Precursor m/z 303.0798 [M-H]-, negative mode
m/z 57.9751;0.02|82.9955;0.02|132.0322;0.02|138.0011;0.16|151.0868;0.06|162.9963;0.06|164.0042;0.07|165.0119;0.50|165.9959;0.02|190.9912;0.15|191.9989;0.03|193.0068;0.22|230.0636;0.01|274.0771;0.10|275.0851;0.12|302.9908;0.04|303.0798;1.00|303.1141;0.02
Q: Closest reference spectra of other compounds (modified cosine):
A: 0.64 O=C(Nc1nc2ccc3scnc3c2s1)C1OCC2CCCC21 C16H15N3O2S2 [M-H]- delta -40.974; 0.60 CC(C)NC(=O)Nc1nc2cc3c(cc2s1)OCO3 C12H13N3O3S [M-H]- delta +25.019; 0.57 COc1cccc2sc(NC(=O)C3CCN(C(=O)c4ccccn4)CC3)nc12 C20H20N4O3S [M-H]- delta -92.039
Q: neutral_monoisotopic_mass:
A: 304.0882
Q: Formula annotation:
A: C15H16N2O3S
Q: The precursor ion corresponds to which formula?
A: C15H15N2O3S-
Q: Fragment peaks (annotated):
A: 275.0851 C14H15N2O2S-; 274.0771 C14H14N2O2S-; 193.0068 C8H5N2O2S-; 190.9912 C8H3N2O2S-; 165.0119 C7H5N2OS-; 164.0042 C7H4N2OS-; 162.9963 C7H3N2OS-; 138.0011 C6H4NOS-
Q: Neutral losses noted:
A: CO (carbon monoxide) to 275.0851
Q: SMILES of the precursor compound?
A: O=C(Nc1nc2cc3c(cc2s1)OCO3)C1CCCCC1
Q: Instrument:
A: Orbitrap ID-X
Q: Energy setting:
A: merged NCE 20/45/60
